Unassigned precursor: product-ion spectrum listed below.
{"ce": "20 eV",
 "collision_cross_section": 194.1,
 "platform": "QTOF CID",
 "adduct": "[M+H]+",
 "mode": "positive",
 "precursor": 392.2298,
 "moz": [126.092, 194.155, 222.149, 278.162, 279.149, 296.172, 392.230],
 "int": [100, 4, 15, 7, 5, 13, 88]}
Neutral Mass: 391.2220
Precursor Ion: C19H30N5O4+
Fragments: 296.172 C13H22N5O3+, 278.162 C13H20N5O2+, 222.149 C13H20NO2+, 194.155 C12H20NO+, 126.092 C7H12NO+
Formula: C19H29N5O4
Smiles: CC(C)(NC(=O)C1CCC(NC(=O)C2CCCC2)CC1)c1noc(C(N)=O)n1
